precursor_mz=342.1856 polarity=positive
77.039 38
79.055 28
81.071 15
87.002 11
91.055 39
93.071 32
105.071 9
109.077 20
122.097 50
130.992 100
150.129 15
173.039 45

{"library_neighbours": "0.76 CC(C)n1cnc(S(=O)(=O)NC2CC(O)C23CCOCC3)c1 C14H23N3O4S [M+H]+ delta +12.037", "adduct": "[M+H]+", "formula": "C16H27N3O3S", "precursor_ion": "C16H28N3O3S+", "fragments": "130.992 C3H3N2O2S+; 122.097 C8H12N+; 93.071 C7H9+; 91.055 C7H7+; 77.039 C6H5+", "smiles": "CC(C)n1cnc(S(=O)(=O)N2CCCC2C2CCCCC2O)c1", "instrument": "Bruker timsTOF Pro 2", "collision_energy": "60 eV", "ccs": "179.1"}
